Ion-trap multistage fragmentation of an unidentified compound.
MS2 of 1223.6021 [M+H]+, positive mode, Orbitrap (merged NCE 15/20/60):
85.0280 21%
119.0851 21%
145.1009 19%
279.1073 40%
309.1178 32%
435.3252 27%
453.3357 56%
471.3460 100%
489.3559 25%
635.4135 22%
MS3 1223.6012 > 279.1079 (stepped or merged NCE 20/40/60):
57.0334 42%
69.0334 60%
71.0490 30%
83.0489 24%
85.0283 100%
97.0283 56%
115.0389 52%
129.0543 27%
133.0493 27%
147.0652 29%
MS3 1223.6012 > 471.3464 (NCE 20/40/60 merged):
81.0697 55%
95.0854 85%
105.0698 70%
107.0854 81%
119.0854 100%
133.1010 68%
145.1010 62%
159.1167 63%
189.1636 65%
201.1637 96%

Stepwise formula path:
C58H95O27+ -(C47H76O19)-> C11H19O8+
Q: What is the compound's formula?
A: C58H94O27
Q: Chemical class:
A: Lipids and lipid-like molecules / Prenol lipids
Q: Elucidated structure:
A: C1(CO)OC(OC(=O)C23CCC(C)(C)CC2C2=CCC4C5(C)CC(O)C(OC6OC(CO)C(O)C(O)C6O)C(C)(CO)C5CCC4(C)C2(C)CC3)C(OC2OC(C)C(OC3OCC(O)C(O)C3O)C(OC3OCC(O)(CO)C3O)C2O)C(O)C1O
Q: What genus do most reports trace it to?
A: Polygala
